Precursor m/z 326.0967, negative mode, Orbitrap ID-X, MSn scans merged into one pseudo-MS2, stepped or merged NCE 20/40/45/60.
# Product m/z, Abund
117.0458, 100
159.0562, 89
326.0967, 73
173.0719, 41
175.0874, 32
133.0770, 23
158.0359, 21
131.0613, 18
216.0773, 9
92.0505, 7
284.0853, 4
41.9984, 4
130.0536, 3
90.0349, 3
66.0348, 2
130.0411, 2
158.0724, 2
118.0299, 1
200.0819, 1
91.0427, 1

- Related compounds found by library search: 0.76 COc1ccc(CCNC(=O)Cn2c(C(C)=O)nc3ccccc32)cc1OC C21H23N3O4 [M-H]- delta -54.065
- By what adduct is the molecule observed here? [M-H]-
- Molecular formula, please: C17H17N3O2S
- Annotated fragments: 216.0773 C11H10N3O2-, 175.0874 C10H11N2O-, 173.0719 C10H9N2O-, 159.0562 C9H7N2O-, 133.0770 C8H9N2-, 131.0613 C8H7N2-, 117.0458 C7H5N2-, 92.0505 C6H6N-
- List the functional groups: amide; benzene ring; thiophene
- Inferred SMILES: CC(=O)Nc1ccc(C2=NN(C(C)=O)C(c3cccs3)C2)cc1
